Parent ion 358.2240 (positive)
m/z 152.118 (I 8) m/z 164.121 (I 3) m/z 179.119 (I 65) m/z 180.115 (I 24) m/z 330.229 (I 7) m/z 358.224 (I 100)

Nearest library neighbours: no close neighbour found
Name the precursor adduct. [M+NH4]+
Formulas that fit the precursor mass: C19H24N4O2 (+0.7 ppm), C16H30F2O3S (+5.3 ppm), C15H20N10 (+8.6 ppm), C19H29FO2S (+8.7 ppm); 37 CHNOPSFCl formulas within 10 ppm
Formula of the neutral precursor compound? C19H24N4O2
Product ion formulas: 179.119 C10H15N2O+
For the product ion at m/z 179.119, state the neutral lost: C9H13N3O
What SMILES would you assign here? CC(NC(=O)NCCC(=O)N(C)C)c1ccc(-c2cccnc2)cc1
Instrument: Bruker timsTOF Pro 2
Which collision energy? 20 eV
Collision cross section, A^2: 185.5
